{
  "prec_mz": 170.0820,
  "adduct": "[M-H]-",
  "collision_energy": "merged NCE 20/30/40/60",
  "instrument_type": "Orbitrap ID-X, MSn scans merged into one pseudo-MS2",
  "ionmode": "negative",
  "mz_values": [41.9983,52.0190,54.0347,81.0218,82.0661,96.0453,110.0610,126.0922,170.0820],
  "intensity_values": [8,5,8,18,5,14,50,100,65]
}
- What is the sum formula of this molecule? C8H13NO3
- Elucidated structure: CC1(CCC(=O)O)CCC(=O)N1
- Compound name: 3-(2-methyl-5-oxopyrrolidin-2-yl)propanoic acid
